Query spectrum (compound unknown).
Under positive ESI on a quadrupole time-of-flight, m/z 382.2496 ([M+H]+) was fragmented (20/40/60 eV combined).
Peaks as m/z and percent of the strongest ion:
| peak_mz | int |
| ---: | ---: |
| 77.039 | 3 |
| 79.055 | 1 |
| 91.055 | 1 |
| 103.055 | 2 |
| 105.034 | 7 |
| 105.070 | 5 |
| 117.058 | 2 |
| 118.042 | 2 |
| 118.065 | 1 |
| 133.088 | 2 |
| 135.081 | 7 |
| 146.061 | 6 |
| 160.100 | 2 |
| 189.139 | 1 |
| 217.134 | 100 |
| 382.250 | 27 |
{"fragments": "217.134 C13H17N2O+; 146.061 C9H8NO+; 135.081 C9H11O+; 105.070 C8H9+; 105.034 C7H5O+", "formula": "C23H31N3O2", "rdbe": "10", "groups": "amide, methoxy, tertiary amine, aniline nitrogen, benzene ring, piperazine", "name": "4-(4-ethylpiperazin-1-yl)-N-[2-(2-methoxyphenyl)ethyl]-N-methylbenzamide", "smiles": "CCN1CCN(c2ccc(C(=O)N(C)CCc3ccccc3OC)cc2)CC1"}
